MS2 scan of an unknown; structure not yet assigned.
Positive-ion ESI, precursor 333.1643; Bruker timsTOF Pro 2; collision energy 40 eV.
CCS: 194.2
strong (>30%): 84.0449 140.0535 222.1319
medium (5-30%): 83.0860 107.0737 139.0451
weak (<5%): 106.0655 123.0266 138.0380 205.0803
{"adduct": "[M+H]+", "formula": "C18H24N2O2S", "groups": "amide, lactam, thioether, benzene ring", "smiles": "N(C(=O)C1CCC(=O)N1)c1ccc(SC2CCCCC2)cc1C", "name": "(2R)-N-[4-(cyclohexylsulfanyl)-2-methylphenyl]-5-oxopyrrolidine-2-carboxamide"}
